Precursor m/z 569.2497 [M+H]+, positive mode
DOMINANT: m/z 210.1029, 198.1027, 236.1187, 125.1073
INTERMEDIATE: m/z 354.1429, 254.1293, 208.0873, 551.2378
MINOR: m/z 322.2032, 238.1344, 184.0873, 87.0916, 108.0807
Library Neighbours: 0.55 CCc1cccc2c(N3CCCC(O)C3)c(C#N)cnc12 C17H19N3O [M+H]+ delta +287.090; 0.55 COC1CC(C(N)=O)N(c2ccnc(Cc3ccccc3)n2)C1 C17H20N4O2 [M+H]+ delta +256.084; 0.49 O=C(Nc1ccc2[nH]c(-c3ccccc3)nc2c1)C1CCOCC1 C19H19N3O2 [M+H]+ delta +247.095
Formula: C29H31F3N6O3
Precursor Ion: C29H32F3N6O3+
Fragments: 236.1187 C15H14N3+; 210.1029 C13H12N3+; 198.1027 C12H12N3+
Smiles: O=C(NCC(=O)N1CCC(NC2CCC(O)(c3ccc(-c4ncccn4)cn3)CC2)C1)c1cccc(C(F)(F)F)c1
Instrument: Orbitrap ID-X
Collision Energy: NCE 30%
